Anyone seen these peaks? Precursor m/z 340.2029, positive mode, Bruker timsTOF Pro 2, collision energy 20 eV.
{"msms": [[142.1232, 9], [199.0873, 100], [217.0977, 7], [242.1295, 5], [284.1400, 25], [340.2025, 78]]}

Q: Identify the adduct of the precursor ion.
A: [M+H]+
Q: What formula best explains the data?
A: C20H25N3O2
Q: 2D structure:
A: Cc1cccc(-c2nc(C(=O)N3CCOCC3CC3CC3)c(C)[nH]2)c1
